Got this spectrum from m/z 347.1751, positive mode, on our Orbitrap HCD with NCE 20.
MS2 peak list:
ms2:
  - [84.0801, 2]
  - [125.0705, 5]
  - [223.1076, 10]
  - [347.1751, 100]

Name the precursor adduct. [M+H]+. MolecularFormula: C22H22N2O2. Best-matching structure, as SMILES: c1c(-c2ccc(CC)cc2)nc2ccccc2c1C(=O)N1CCOCC1.
